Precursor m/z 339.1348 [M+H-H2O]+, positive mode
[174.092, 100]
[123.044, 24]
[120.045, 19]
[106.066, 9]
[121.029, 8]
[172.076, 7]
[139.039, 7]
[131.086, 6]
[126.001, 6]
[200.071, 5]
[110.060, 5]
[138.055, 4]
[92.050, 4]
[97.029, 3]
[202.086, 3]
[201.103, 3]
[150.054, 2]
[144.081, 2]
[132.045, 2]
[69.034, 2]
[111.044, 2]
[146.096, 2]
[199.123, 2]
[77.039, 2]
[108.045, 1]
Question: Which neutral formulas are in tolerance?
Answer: C20H24N2S2 (0.0 ppm), C15H16F4N6 (+2.3 ppm), C19H20N2O5 (+2.4 ppm), C10H25N6O4PS (-4.1 ppm), C19H29ClS2 (-5.1 ppm); 79 CHNOPSFCl formulas within 10 ppm
Question: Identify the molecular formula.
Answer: C19H20N2O5
Question: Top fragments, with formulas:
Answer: 174.092 C11H12NO+; 123.044 C7H7O2+; 121.029 C7H5O2+; 120.045 C7H6NO+; 106.066 C7H8N+
Question: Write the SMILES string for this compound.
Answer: Cc1oc(CNC(=O)Cc2ccc(N3CCCC3=O)cc2)cc1C(=O)O
Question: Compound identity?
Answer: 2-methyl-5-({2-[4-(2-oxopyrrolidin-1-yl)phenyl]acetamido}methyl)furan-3-carboxylic acid
Question: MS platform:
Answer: Bruker timsTOF Pro 2
Question: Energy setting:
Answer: 40 eV
Question: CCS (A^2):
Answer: 172.7
